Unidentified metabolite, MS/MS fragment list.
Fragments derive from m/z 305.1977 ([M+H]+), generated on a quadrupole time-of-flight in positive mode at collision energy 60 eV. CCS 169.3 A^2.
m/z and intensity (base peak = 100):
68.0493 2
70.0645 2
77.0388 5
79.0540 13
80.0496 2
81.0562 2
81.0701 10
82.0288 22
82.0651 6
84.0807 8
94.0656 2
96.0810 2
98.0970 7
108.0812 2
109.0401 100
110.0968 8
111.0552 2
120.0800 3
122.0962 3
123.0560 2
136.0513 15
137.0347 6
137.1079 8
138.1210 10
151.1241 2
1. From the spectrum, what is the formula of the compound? C16H24N4O2
2. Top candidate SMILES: CCC1CN2CCCCC2CN1C(=O)c1ncc(OC)cn1
